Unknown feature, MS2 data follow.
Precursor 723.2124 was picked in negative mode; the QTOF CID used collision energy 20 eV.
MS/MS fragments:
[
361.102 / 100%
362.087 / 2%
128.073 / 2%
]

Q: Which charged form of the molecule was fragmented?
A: [2M-H]-
Q: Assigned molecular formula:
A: C18H19FN2O3S
Q: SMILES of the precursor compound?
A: O=C(O)C1CCCCN1C(=O)Cc1csc(Cc2ccc(F)cc2)n1
